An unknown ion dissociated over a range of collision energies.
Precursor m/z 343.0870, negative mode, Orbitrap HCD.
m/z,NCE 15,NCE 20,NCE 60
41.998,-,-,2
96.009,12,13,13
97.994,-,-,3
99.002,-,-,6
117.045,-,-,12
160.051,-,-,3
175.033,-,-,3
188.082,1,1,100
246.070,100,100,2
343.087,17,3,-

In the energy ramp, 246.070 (C12H12N3OS-) starts as the base peak and 188.082 (C10H10N3O-) ends as it.
Adduct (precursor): [M-H]-
Which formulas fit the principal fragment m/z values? 246.070 C12H12N3OS-, 188.082 C10H10N3O-, 96.009 C4H2NO2-
Formula: C16H16N4O3S
Proposed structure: CCN(C(=O)c1cccc(Nc2nccs2)c1)C1CC(=O)NC1=O
